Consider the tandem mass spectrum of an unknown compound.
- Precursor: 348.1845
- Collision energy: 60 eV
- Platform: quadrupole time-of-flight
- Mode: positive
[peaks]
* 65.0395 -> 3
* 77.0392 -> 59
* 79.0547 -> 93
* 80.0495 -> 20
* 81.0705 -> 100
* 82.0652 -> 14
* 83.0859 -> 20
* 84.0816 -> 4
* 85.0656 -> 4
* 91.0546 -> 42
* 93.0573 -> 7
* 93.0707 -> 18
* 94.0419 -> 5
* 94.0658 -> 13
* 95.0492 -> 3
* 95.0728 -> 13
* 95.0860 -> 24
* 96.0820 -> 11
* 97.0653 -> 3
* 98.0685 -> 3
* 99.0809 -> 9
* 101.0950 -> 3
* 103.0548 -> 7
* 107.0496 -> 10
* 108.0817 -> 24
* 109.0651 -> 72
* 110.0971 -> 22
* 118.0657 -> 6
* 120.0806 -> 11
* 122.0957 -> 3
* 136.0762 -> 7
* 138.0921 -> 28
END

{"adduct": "[M+H]+", "formula": "C16H29NO5S", "smiles": "COC(=O)C1CC12CCN(S(=O)(=O)CC(CC(C)C)OC)CC2"}
